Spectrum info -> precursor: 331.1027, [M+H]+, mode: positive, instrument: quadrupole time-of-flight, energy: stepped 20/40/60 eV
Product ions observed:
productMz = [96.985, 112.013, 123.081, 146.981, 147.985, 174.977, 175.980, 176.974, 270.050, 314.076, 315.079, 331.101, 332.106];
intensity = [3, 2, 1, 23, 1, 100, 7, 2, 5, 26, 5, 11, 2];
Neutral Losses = H3N (ammonia) to 314.076
Formula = C15H17ClF2N2O2
Smiles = NC(=O)CC1CCCN(C(=O)c2cc(F)c(Cl)cc2F)CC1
